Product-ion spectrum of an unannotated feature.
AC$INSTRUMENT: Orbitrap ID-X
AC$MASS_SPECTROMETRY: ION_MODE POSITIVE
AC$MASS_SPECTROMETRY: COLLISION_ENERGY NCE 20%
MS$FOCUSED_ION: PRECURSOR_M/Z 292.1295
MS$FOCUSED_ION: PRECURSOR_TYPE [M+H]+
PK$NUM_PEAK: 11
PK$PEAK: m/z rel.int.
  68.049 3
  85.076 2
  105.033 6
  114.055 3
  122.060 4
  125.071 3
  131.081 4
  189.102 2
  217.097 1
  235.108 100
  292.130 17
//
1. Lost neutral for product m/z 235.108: C2H3NO
2. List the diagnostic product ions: 105.033 = benzoyl
3. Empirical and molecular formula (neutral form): C14H17N3O4
4. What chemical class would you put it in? Organic acids and derivatives / Carboxylic acids and derivatives
5. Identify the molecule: Danegaptide
6. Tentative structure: c1(C(=O)NC2CC(C(=O)O)N(C(=O)CN)C2)ccccc1
